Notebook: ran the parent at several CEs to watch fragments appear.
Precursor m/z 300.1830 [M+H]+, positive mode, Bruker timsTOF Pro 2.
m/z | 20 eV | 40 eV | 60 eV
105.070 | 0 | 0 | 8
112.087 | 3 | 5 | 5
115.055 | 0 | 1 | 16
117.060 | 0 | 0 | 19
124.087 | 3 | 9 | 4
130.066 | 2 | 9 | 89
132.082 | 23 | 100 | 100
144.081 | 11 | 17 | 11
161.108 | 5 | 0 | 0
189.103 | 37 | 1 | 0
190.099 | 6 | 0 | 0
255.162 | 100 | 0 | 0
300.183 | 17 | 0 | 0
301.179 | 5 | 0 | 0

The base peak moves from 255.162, C15H19N4+, at the lowest energy to 132.082, C9H10N+, at the highest.
Which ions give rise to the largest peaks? 255.162 C15H19N4+; 189.103 C11H13N2O+; 144.081 C10H10N+; 132.082 C9H10N+; 130.066 C9H8N+; 115.055 C9H7+
Proposed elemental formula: C16H21N5O
Can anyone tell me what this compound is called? (3S)-2-[(5-ethyl-4-methyl-4H-1,2,4-triazol-3-yl)methyl]-1,2,3,4-tetrahydroisoquinoline-3-carboxamide
Putative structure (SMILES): c1(CC)nnc(CN2Cc3ccccc3CC2C(N)=O)n1C
